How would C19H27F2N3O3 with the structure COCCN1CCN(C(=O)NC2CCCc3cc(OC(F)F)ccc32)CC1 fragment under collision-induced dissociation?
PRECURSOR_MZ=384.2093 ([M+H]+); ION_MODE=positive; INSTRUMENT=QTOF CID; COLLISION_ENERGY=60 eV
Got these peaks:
84.0811	0.43 <C5H10N+>,
113.1081	0.76 <C6H13N2+>,
128.0629	0.17,
129.0708	0.46,
145.1346	0.58 <C7H17N2O+>,
147.0814	1.00,
149.0769	0.17,
197.0778	0.51 <C11H11F2O+>
